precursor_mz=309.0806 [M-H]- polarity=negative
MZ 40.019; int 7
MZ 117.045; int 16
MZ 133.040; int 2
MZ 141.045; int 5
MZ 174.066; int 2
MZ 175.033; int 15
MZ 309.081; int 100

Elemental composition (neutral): C16H14N4OS. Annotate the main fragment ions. 175.033 C9H7N2S-; 117.045 C7H5N2-; 40.019 C2H2N-. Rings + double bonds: 12. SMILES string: O=C(NCc1ccncc1)c1csc(Nc2ccccc2)n1. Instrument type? Orbitrap ID-X. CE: NCE 20/45/60 merged.
